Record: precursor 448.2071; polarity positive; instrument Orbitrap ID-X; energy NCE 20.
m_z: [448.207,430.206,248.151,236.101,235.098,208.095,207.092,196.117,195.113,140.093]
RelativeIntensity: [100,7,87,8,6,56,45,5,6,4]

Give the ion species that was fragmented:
[M+H]+
Assigned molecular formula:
C21H24F3N7O
Proposed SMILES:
CNc1nc(C)nc(NC2CCCC(C(=O)NCc3ccc(C#N)cc3C(F)(F)F)C2)n1
